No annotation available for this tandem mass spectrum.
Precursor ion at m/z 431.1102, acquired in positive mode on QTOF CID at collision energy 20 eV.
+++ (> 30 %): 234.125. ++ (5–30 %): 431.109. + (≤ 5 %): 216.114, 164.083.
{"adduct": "[M+H]+", "formula": "C18H18ClF3N4O3", "smiles": "O=C(Nc1cc(C(=O)NCCOc2ncc(C(F)(F)F)cc2Cl)ccn1)C(C)C", "name": "N-(2-{[3-chloro-5-(trifluoromethyl)pyridin-2-yl]oxy}ethyl)-2-(2-methylpropanamido)pyridine-4-carboxamide"}
